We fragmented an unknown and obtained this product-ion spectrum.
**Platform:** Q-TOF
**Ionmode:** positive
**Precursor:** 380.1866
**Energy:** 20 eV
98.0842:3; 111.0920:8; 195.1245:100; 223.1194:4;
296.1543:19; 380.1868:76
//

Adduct [M+H]+ -> M = 380.1866 - 1.0073 = 379.1793 Da
Taking C16H25N7O2S from the 67 candidates at 10 ppm (+0.7 ppm error, RDBE 8).
Going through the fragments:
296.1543 C13H22N5OS+, loss of C3H4N2O
223.1194 C10H15N4O2+, loss of C6H11N3S
195.1245 C9H15N4O+, loss of C7H11N3OS
111.0920 C6H11N2+, loss of C10H15N5O2S
Portions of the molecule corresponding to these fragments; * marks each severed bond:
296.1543 *CN1CCN(CC(=O)Nc2nnc(CCCC)s2)CC1
223.1194 *C(=O)CN1CCN(Cc2noc(C)n2)CC1
195.1245 *CN1CCN(Cc2noc(C)n2)CC1
111.0920 *CN1CCN(C*)CC1
Final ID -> CCCCc1nnc(NC(=O)CN2CCN(Cc3noc(C)n3)CC2)s1 | C16H25N7O2S
